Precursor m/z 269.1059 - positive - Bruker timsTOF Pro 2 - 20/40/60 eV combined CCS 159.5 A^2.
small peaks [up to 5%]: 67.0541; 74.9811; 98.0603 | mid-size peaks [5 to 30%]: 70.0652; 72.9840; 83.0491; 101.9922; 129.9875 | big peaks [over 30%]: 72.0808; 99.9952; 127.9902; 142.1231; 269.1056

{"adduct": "[M+H]+", "neutral_mass": "268.0979", "candidate_formulas": "C13H17ClN2O2 (+2.9 ppm), C9H10F2N8 (-3.8 ppm), C19H12N2 (-5.3 ppm); 24 CHNOPSFCl formulas within 10 ppm", "formula": "C13H17ClN2O2", "smiles": "O=C(c1cc(Cl)c[nH]1)N(CC1CCOC1)C1CC1"}
